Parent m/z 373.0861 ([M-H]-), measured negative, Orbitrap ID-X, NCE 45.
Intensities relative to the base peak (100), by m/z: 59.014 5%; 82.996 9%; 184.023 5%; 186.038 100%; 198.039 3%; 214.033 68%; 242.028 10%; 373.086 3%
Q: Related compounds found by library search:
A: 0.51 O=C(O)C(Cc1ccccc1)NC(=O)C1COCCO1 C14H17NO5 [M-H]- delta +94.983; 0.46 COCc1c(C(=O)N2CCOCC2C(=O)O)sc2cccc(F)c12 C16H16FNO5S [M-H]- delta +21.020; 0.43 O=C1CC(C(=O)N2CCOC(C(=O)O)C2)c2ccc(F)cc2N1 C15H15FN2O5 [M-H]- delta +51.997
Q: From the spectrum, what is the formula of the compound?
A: C18H18N2O5S
Q: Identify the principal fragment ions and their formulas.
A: 242.028 C13H8NO2S-, 214.033 C12H8NOS-, 82.996 C4H3S-, 59.014 C2H3O2-
Q: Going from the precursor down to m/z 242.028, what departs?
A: C5H9NO3
Q: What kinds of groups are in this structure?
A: lactam; ketone; alcohol; pyridine; thiophene
Q: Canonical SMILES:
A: O=C(C1=C(O)C(=O)N(CCOCCO)C1c1ccccn1)c1cccs1
Q: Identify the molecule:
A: 4-hydroxy-1-[2-(2-hydroxyethoxy)ethyl]-2-pyridin-2-yl-3-(thiophene-2-carbonyl)-2H-pyrrol-5-one
